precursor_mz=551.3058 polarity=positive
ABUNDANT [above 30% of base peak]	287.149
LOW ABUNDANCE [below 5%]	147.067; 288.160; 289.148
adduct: [2M+Na]+
formula: C13H20N4O2
precursor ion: C26H40N8NaO4+
smiles: O=C(NCC1CCOC1c1ncn[nH]1)C1CCCC1
instrument: Bruker timsTOF Pro 2
collision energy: 40 eV
ccs: 225.6
